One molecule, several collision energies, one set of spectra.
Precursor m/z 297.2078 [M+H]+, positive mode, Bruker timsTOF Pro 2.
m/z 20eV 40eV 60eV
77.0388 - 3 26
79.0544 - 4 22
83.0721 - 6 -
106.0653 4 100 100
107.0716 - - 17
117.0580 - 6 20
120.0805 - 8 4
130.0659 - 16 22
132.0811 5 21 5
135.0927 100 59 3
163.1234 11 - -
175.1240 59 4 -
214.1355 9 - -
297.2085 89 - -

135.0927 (C8H11N2+) is most intense at low collision energy but is overtaken by 106.0653 (C7H8N+) at high collision energy.
{"formula": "C18H24N4", "smiles": "Cc1ccc(CNCC2CCN(C)C2c2cccnc2)nc1"}
